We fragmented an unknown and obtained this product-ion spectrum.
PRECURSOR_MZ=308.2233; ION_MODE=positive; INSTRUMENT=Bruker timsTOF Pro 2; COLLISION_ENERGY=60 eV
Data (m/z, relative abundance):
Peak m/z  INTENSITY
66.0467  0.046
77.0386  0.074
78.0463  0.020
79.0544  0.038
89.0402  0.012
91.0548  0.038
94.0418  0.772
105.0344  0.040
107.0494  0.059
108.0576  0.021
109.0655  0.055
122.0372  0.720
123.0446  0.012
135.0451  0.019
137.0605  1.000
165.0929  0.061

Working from [M+H]+: M = 308.2233 - 1.0073 = 307.2160 Da.
Q: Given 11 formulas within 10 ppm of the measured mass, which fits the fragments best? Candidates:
C11H29N7OS +1.9 ppm, 62%
C18H29NO3 +4.2 ppm, 100%
C13H30ClN5O +7.0 ppm, 87%
C12H30N5O2P +7.5 ppm, 53%
C11H26FN7O2 +9.2 ppm, 53%
On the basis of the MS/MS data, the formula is C18H29NO3 (+4.2 ppm; 5 rings and double bonds).
Product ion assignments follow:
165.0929 C10H13O2+, loss of C8H17NO
137.0605 C8H9O2+, loss of C10H21NO
122.0372 C7H6O2+, loss of C11H24NO
109.0655 C7H9O+, loss of C11H21NO2
107.0494 C7H7O+, loss of C11H23NO2; hydroxybenzyl
94.0418 C6H6O+, loss of C12H24NO2
77.0386 C6H5+, loss of C12H25NO3; phenyl
Confirmed: O(CC)c1cc(CNCC2CCOC2C(C)C)ccc1OC (C18H29NO3).
